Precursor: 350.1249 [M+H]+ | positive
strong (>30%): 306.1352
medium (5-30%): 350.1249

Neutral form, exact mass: 349.1175
Provide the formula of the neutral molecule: C18H15N5O3
Label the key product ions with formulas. 306.1352 C17H16N5O+
Which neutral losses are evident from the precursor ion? CO2 (carbon dioxide) to 306.1352
Can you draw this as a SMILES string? O=C(Nc1cccc(-c2nc(C3CC3)n[nH]2)c1)c1ccnc(C(=O)O)c1
Which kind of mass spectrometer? Bruker timsTOF Pro 2
Collision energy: 20 eV
CCS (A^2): 178.5
